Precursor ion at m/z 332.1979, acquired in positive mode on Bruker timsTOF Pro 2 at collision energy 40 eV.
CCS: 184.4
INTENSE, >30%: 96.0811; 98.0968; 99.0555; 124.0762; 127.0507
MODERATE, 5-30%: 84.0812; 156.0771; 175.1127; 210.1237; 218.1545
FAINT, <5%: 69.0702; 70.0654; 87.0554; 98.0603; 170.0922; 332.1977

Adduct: [M+H]+
Neutral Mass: 331.1896
Formula: C18H25N3O3
Groups: amide; imide; tertiary amine; urea; benzene ring; piperidine
Smiles: Cc1cccc(C)c1OC1CCN(CC(=O)N2CCNC2=O)CC1
